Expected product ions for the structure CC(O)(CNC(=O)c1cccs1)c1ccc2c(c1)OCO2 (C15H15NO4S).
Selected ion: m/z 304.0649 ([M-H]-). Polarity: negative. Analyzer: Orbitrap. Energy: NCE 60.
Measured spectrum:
tall [above 30% of base peak]: 82.9954, 41.9980 | medium [5-30%]: 91.0183, 98.0241, 70.0292 | short [below 5%]: 133.0288, 109.0288, 65.0028
